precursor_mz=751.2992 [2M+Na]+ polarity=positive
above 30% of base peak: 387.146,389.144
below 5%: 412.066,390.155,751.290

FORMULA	C19H25ClN2O3
INSTRUMENT	Bruker timsTOF Pro 2
COLLISION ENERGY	20 eV
CCS	253.3
